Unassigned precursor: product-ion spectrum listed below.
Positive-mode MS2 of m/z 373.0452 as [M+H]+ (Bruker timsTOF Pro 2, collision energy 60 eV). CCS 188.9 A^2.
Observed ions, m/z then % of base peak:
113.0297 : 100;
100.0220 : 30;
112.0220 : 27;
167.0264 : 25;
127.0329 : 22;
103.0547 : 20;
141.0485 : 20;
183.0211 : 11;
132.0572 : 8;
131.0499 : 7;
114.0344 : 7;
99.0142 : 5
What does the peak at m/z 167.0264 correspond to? C9H8ClO+
Elemental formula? C15H17ClN2O3S2
Annotated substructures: sulfonamide; benzene ring; thiazole; aryl chloride
Write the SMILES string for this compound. C1(C)Cc2cc(S(=O)(=O)N(C)Cc3scnc3C)cc(Cl)c2O1
Can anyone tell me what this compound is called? 7-chloro-N,2-dimethyl-N-[(4-methyl-1,3-thiazol-5-yl)methyl]-2,3-dihydro-1-benzofuran-5-sulfonamide
